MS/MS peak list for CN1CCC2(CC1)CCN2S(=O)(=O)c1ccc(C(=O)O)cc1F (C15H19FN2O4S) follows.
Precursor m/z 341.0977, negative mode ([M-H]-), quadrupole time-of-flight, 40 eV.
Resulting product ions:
157.984=100
94.022=37
297.107=36
186.003=30
203.086=10
139.995=6
74.015=2
Collision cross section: 195.3
